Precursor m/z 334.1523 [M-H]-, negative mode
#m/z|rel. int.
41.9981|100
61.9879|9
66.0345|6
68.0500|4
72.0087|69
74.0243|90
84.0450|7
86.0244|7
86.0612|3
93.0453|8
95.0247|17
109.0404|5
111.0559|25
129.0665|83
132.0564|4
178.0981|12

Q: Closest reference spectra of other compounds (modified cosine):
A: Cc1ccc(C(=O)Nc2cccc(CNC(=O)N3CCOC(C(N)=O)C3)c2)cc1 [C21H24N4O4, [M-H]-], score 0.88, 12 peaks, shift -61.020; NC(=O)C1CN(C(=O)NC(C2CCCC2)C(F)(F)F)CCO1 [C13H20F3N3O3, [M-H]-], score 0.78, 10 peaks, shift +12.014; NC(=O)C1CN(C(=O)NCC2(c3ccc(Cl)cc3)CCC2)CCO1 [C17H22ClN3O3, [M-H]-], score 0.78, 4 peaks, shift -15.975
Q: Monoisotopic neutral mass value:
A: 335.1594
Q: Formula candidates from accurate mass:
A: C15H21N5O4 (+0.7 ppm), C15H27ClFN3S (-0.7 ppm), C10H21F4N5O3 (+4.5 ppm); 18 CHNOPSFCl formulas within 5 ppm
Q: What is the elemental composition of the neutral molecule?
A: C15H21N5O4
Q: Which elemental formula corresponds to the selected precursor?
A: C15H20N5O4-
Q: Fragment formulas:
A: 129.0665 C5H9N2O2-, 111.0559 C5H7N2O-, 74.0243 C2H4NO2-, 72.0087 C2H2NO2-, 41.9981 CNO-
Q: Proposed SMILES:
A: NC(=O)C1CN(C(=O)Nc2ccc(N3CCOCC3)nc2)CCO1
Q: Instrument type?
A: Orbitrap ID-X
Q: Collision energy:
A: NCE 60
